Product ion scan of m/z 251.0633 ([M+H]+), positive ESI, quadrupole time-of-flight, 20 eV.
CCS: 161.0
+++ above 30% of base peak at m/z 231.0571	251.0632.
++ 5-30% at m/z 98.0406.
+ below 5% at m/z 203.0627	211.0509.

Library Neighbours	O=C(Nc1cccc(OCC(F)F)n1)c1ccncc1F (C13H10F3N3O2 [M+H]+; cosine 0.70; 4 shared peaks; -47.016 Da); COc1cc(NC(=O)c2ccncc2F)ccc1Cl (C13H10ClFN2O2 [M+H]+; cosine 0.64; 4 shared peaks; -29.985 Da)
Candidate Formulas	C12H8F2N2O2 (+2.6 ppm), C15H7FN2O (+7.1 ppm), C8H15N2O3PS (+7.7 ppm), C6H11ClN6O3 (-8.4 ppm); 23 CHNOPSFCl formulas within 10 ppm
Formula	C12H8F2N2O2
Precursor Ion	C12H9F2N2O2+
Fragments	231.0571 C12H8FN2O2+, 98.0406 C5H5FN+
Neutral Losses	FH (hydrogen fluoride) to 231.0571
Smiles	c1c(O)cc(F)cc1NC(=O)c1ccncc1F
